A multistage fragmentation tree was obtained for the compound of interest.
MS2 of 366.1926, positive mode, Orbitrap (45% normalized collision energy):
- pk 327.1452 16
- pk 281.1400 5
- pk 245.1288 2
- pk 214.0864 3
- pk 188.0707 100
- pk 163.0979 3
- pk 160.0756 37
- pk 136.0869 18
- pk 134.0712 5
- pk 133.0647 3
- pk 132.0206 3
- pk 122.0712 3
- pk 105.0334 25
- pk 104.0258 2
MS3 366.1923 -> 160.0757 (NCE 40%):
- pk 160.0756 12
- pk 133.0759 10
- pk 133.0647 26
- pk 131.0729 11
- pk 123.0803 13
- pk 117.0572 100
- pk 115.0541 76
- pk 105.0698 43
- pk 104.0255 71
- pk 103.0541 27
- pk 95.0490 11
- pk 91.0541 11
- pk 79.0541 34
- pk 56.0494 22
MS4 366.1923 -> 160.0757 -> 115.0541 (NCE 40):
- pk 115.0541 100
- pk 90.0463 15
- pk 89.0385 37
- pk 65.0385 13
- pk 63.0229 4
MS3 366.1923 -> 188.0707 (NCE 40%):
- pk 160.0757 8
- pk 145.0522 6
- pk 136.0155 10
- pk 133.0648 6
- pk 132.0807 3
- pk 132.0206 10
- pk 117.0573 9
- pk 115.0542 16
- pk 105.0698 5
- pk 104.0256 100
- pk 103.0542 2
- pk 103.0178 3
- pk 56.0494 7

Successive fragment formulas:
C20H24N5O2+ -(C10H14N4O)-> C10H10NO+ -(CH3NO)-> C9H7+
C20H24N5O2+ -(C9H14N4)-> C11H10NO2+
Adduct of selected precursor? [M+H]+. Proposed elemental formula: C20H23N5O2. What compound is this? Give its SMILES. O=C(NC1CC1)c1ccc(C(=O)N2CCCN(c3cccnn3)CC2)cc1.
